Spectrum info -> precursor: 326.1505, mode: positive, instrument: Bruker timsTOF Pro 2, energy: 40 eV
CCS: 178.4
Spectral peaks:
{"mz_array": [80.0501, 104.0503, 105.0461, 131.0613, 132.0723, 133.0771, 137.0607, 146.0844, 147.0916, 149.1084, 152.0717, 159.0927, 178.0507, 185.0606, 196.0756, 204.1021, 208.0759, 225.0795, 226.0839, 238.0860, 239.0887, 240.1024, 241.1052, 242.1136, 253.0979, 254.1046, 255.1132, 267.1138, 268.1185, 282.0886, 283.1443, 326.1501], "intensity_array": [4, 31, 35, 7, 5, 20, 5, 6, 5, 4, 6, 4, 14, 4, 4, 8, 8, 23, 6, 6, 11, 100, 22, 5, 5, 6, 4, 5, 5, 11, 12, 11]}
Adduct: [M+H]+
Best-matching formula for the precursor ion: C18H20N3O3+
Fragment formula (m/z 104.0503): C7H6N+
Single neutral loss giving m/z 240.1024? C3H6N2O
Based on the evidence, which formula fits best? C18H19N3O3
Notes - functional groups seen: methoxy, urea, benzene ring, pyridine
Any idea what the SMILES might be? CCN1C(=O)NC2CC1(c1cccnc1)Oc1c(OC)cccc12
